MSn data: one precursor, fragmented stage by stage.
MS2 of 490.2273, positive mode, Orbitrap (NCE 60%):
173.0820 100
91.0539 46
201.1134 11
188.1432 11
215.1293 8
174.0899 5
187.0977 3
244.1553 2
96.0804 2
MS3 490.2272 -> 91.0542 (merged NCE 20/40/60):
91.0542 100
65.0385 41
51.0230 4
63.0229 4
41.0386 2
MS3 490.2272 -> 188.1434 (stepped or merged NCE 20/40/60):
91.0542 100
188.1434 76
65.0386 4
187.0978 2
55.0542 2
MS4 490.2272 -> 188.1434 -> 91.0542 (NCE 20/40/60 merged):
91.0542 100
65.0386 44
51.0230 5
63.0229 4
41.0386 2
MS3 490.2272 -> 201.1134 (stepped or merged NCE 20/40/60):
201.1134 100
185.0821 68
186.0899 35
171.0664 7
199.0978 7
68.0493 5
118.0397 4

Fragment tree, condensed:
C27H32N5O2S+ -(C20H25N5O2S)-> C7H7+
C27H32N5O2S+ -(C14H14N4O2S)-> C13H18N+ -(C6H11N)-> C7H7+
C27H32N5O2S+ -(C16H19NO2S)-> C11H13N4+
1. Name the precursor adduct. [M+H]+
2. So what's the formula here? C27H31N5O2S
3. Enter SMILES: Cc1ccc(S(=O)(=O)n2ccc3c(N(C)C4CN(Cc5ccccc5)CCC4C)ncnc32)cc1
